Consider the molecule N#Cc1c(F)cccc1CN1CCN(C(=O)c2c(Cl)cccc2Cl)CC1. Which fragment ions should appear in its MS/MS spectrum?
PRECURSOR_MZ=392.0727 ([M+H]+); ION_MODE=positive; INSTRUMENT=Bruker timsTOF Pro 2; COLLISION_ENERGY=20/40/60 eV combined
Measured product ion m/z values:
<peaks>
• (108.9842,4) "C6H2Cl+"
• (144.9610,16) "C6H3Cl2+"
• (172.9565,100) "C7H3Cl2O+"
• (242.0138,6) "C11H10Cl2NO+"
• (349.0309,2) "C17H12Cl2FN2O+"
• (392.0733,44) "C19H17Cl2FN3O+"
</peaks>
